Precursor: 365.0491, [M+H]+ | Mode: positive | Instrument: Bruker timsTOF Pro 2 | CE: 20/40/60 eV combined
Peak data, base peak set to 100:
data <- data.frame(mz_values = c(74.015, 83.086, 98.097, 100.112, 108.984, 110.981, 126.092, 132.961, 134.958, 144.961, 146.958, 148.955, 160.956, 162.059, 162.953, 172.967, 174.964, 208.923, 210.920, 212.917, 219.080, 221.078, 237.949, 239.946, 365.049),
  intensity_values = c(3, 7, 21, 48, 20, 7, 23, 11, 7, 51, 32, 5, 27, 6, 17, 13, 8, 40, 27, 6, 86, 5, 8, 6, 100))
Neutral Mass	364.0415
Precursor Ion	C14H19Cl2N2O3S+
Fragments	219.080 C8H15N2O3S+; 208.923 C6H3Cl2O2S+; 144.961 C6H3Cl2+; 126.092 C7H12NO+; 100.112 C6H14N+
Formula	C14H18Cl2N2O3S
Rdbe	6
Groups	amide; sulfonamide; benzene ring; aryl chloride
Name	N-[2-(azepan-1-yl)-2-oxoethyl]-2,6-dichlorobenzene-1-sulfonamide
Smiles	c1cc(Cl)c(S(=O)(=O)NCC(=O)N2CCCCCC2)c(Cl)c1
